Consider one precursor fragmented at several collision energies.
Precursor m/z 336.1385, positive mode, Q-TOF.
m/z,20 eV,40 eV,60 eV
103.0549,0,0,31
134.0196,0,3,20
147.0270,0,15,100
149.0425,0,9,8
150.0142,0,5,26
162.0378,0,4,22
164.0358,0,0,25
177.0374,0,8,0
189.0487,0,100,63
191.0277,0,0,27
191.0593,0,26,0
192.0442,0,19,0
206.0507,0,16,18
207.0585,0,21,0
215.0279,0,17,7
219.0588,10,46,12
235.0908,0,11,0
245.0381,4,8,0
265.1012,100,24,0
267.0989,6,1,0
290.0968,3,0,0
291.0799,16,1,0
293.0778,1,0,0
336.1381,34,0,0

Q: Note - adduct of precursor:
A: [M+H]+
Q: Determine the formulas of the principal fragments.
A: 291.0799 C14H15N2O3S+, 265.1012 C13H17N2O2S+, 235.0908 C12H15N2OS+, 219.0588 C11H11N2OS+, 215.0279 C11H7N2OS+, 207.0585 C10H11N2OS+, 206.0507 C10H10N2OS+, 189.0487 C10H9N2S+
Q: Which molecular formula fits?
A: C16H21N3O3S
Q: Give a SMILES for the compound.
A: CCNC(=O)Nc1nc(-c2ccc(OC)c(COCC)c2)cs1
